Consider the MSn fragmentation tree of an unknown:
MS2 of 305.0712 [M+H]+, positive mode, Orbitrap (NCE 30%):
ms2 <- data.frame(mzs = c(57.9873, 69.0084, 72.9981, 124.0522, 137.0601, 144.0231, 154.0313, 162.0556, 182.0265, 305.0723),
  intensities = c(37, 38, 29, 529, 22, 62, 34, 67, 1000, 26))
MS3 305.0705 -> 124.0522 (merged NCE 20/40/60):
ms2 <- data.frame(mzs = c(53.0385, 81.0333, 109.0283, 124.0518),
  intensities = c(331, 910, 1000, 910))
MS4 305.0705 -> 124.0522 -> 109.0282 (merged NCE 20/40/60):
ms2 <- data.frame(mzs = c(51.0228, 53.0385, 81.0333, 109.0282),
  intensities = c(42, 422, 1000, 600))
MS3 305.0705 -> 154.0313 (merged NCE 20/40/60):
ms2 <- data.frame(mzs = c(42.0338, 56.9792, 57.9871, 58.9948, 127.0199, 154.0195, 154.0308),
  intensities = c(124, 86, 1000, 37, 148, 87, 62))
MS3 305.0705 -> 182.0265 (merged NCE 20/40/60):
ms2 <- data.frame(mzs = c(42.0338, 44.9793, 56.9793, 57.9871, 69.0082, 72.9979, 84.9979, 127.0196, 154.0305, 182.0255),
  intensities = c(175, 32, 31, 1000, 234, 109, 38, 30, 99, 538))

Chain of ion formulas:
C13H13N4O3S+ -(C6H5N4OS)-> C7H8O2+ -(CH3)-> C6H5O2+
{"formula": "C13H12N4O3S", "smiles": "c1cc(OCc2nn3c(=O)c(C)nnc3s2)ccc1OC", "name": "7-[(4-methoxyphenoxy)methyl]-3-methyl-4H-[1,3,4]thiadiazolo[2,3-c][1,2,4]triazin-4-one"}
